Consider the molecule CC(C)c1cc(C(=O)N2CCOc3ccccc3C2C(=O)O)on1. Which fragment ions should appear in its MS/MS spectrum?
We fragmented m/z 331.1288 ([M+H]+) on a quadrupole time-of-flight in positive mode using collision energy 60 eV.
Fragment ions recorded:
Peak m/z|height|label
68.0136|1.00|C3H2NO+
72.0448|0.16|C3H6NO+
77.0386|0.17|C6H5+
84.0452|0.02|C4H6NO+
91.0553|0.06|C7H7+
93.0669|0.04|
93.0723|0.02|C7H9+
103.0537|0.03|C8H7+
105.0335|0.14|C7H5O+
107.0503|0.06|C7H7O+
110.0607|0.04|C6H8NO+
121.0664|0.04|C8H9O+
131.0500|0.12|C9H7O+
133.0295|0.06|C8H5O2+
138.0563|0.03|C7H8NO2+
139.0506|0.07|C6H7N2O2+
146.0595|0.03|C9H8NO+
148.0763|0.22|C9H10NO+
